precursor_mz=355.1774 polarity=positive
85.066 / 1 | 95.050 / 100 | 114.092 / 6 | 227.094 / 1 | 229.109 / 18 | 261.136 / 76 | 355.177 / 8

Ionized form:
[M+H]+
What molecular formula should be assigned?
C19H22N4O3
Precursor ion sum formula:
C19H23N4O3+
Give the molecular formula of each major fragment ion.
261.136 C13H17N4O2+; 229.109 C12H13N4O+; 114.092 C6H12NO+; 95.050 C6H7O+
Structural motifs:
methoxy, tertiary amine, pyridine, piperidine, furan
Suggested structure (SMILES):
COC1(c2nc(-c3ccccn3)no2)CCN(Cc2ccc(C)o2)CC1
MS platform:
Bruker timsTOF Pro 2
Which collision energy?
20 eV
Collision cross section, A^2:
183.1
